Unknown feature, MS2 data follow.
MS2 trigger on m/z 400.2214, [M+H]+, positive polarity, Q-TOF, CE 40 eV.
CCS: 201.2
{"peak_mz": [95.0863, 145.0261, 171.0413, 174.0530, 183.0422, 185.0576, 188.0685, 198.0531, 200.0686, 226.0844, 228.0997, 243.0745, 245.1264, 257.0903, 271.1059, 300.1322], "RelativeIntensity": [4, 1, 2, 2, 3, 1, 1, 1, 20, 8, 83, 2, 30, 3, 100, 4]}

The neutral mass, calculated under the [M+H]+ assumption, is 400.2214 - 1.0073 = 399.2141 Da.
Only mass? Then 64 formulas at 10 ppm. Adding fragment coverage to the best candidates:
C15H34N3O7P +1.7 ppm, 100%
C20H28F3N3O2 +1.9 ppm, 100%
C18H25N9O2 +2.5 ppm, 100%
C22H29N3O4 -4.2 ppm, 100%
Coverage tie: C20H28F3N3O2 and C18H25N9O2. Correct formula C20H28F3N3O2, mass error +1.9 ppm, RDBE 7.
Fragment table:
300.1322 C14H17F3N3O+, loss of C6H12O
271.1059 C13H14F3N2O+, loss of C7H15NO
245.1264 C12H16F3N2+, loss of C8H13NO2
228.0997 C12H13F3N+, loss of C8H16N2O2
226.0844 C12H11F3N+, loss of C8H18N2O2
200.0686 C10H9F3N+, loss of C10H20N2O2
95.0863 C7H11+, loss of C13H18F3N3O2
Fragment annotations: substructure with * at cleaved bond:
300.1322 *CNC(=O)NC1CCN(CC)C1c1cc(F)c(F)c(F)c1
271.1059 *C(=O)NC1CCN(CC)C1c1cc(F)c(F)c(F)c1
245.1264 *NC1CCN(CC)C1c1cc(F)c(F)c(F)c1
228.0997 *C1CCN(CC)C1c1cc(F)c(F)c(F)c1
Record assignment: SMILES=CCN1CCC(NC(=O)NCC2CCOC2(C)C)C1c1cc(F)c(F)c(F)c1; formula=C20H28F3N3O2
